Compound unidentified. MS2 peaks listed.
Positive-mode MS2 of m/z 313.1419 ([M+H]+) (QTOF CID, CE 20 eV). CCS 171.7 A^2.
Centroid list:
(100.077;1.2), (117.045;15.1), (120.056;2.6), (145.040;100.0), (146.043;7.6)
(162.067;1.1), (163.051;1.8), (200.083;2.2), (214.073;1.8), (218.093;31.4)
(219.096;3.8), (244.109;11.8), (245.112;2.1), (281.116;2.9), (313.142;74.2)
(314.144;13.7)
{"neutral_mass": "312.1335", "fragments": "244.109 C13H14N3O2+; 218.093 C11H12N3O2+; 145.040 C8H5N2O+; 117.045 C7H5N2+", "formula": "C15H16N6O2", "groups": "amide, methoxy, pyridine, pyrrolidine", "smiles": "COC1CC(c2ncn[nH]2)N(C(=O)c2ccc3cc[nH]c3n2)C1", "name": "5-[(2S,4R)-4-methoxy-1-{1H-pyrrolo[2,3-b]pyridine-6-carbonyl}pyrrolidin-2-yl]-1H-1,2,4-triazole"}
